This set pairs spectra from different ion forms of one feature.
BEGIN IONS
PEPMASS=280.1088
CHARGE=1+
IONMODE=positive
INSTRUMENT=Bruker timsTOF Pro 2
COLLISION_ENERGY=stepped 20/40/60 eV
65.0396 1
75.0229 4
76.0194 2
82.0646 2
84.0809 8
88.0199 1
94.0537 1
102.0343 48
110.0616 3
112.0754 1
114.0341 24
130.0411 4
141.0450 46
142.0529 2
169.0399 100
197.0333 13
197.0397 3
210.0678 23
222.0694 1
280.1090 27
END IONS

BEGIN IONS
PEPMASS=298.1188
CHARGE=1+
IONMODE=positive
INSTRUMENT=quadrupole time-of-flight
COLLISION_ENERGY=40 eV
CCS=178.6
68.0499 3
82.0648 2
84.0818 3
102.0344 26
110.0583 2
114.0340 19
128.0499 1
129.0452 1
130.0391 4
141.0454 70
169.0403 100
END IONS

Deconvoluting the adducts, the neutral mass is 297.1121 from 280.1088 as [M+H-H2O]+; 297.1115 from 298.1188 as [M+H]+.
1. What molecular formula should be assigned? C16H15N3O3
2. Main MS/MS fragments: from the [M+H]+ precursor, 169.0403 C10H5N2O+; 141.0454 C9H5N2+; 114.0340 C8H4N+; 102.0344 C7H4N+
3. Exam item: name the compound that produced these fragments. 3-(3-cyanophenyl)-N-(3-hydroxycyclobutyl)-N-methyl-1,2-oxazole-5-carboxamide
4. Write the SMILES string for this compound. CN(C(=O)c1cc(-c2cccc(C#N)c2)no1)C1CC(O)C1
